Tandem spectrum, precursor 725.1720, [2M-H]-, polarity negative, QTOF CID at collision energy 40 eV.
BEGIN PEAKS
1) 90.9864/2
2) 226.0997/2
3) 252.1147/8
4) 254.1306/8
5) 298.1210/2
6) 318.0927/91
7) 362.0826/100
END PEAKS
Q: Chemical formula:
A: C16H17N3O5S
Q: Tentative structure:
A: O=C(O)c1ccn(-c2cccc(CNC(=O)C3CCS(=O)(=O)C3)c2)n1
